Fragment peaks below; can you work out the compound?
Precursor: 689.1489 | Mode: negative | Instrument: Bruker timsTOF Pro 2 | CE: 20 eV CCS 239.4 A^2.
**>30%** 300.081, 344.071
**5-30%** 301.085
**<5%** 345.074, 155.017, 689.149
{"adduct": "[2M-H]-", "neutral_mass": "345.0783", "precursor_ion": "C32H29N6O8S2-", "formula": "C16H15N3O4S", "groups": "carboxylic acid; aniline nitrogen; sulfonamide; benzene ring; pyrazole", "smiles": "Cc1cc(NS(=O)(=O)c2ccc(CC(=O)O)cc2)cc2[nH]ncc12"}
